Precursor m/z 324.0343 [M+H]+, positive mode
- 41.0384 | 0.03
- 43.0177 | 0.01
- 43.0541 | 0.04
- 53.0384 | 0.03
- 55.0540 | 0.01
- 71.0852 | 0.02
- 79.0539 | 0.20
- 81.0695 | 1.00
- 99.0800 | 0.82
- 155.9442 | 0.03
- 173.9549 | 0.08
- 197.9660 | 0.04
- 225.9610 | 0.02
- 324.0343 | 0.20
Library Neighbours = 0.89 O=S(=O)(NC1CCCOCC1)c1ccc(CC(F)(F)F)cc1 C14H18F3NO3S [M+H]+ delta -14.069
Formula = C13H14BrN3O2
Fragments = 197.9660 C6H5BrN3+; 99.0800 C6H11O+; 81.0695 C6H9+; 79.0539 C6H7+; 43.0541 C3H7+; 41.0384 C3H5+
Smiles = CC1(C)CCC(c2nc(-c3ccc(Br)cn3)no2)O1
Instrument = Orbitrap ID-X
Collision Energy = NCE 20/30/60 merged
